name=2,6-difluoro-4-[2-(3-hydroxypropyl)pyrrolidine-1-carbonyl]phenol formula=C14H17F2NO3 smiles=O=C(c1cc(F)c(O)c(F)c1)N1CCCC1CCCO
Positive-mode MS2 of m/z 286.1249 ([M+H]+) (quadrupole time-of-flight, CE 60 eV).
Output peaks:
#mz|RelativeIntensity|annotation
70.065|4|C4H8N+
75.004|10|
101.020|100|C5H3F2+
129.015|62|C6H3F2O+
157.010|57|C7H3F2O2+
